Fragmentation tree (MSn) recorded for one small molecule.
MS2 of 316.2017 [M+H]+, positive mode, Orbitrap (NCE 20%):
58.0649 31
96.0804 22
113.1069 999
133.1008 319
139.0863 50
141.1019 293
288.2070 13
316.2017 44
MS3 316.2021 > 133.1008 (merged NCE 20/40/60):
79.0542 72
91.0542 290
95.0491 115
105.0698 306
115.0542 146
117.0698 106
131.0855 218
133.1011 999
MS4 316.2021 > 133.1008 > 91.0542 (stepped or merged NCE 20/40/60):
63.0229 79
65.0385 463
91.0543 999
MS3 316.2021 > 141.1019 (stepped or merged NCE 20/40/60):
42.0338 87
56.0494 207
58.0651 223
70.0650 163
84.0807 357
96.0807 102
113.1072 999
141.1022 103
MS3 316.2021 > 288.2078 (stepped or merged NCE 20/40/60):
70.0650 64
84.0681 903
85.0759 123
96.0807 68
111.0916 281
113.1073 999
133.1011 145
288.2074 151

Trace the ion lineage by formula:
C18H26N3O2+ -(C8H13N3O2)-> C10H13+ -(C3H6)-> C7H7+
C18H26N3O2+ -(C11H13NO)-> C7H13N2O+
C18H26N3O2+ -(CO)-> C17H26N3O+
Formula	C18H25N3O2
Smiles	Cc1cccc(C)c1CCNC(=O)N1CCN(C2CC2)C(=O)C1
